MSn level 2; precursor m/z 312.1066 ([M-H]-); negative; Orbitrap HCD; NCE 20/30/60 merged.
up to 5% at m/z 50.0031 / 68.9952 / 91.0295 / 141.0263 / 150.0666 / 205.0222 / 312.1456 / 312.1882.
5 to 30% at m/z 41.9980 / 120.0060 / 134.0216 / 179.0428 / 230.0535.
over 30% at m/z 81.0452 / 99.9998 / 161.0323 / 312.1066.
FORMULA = C13H14F3N5O
SMILES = FC(F)(F)c1cc(C(=O)NCCn2ccnc2C)nc(C)n1
